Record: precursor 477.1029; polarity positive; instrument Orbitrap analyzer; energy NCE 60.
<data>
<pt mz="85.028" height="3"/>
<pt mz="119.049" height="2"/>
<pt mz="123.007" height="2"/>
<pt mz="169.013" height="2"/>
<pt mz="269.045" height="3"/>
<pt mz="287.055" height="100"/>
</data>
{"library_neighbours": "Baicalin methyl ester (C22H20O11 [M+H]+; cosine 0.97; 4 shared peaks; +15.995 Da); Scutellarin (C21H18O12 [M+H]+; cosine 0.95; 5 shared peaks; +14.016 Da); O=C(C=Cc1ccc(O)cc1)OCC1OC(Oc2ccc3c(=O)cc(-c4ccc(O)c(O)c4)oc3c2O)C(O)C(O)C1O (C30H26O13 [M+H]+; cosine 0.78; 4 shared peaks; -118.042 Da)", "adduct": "[M+H]+", "neutral_mass": "476.0955", "formula": "C22H20O12", "np_class": "Shikimates and Phenylpropanoids > Flavonoids", "smiles": "OC1C(O)C(Oc2cc3oc(-c4ccc(O)cc4)cc(=O)c3c(O)c2O)OC(C(=O)OC)C1O", "name": "Scutellarin methylester"}
